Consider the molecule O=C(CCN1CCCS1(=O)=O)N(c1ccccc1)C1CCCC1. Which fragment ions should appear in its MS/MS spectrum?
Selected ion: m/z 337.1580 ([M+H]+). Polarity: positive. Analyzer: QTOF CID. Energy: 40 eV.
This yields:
70.066;2,94.066;15,120.045;4,134.027;100,148.076;5,162.128;3
Collision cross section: 178.1
